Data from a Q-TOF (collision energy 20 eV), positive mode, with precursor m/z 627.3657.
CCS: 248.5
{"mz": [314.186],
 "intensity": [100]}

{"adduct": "[2M+H]+", "formula": "C18H23N3O2"}
